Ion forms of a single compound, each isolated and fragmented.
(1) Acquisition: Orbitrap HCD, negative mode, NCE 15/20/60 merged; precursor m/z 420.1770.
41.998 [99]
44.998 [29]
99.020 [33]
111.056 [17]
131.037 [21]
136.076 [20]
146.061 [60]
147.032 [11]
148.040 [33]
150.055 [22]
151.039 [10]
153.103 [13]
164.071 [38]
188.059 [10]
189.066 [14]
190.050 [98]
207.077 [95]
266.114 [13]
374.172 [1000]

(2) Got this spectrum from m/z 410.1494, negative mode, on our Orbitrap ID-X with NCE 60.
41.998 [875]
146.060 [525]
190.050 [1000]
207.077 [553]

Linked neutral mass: 375.1788 from 420.1770 as [M+HCOO]-; 375.1800 from 410.1494 as [M+Cl]-
{"formula": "C19H25N3O5", "fragments": "from the [M+Cl]- precursor, 207.077 C10H11N2O3-, 190.050 C10H8NO3-, 41.998 CNO-", "smiles": "COc1cccc(C(=O)NCC(=O)NC2CCC(=O)NC2C2CCCO2)c1"}
